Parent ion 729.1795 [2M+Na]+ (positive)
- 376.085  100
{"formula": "C17H15N5O2S", "instrument": "Bruker timsTOF Pro 2", "collision_energy": "60 eV", "ccs": "244.6"}
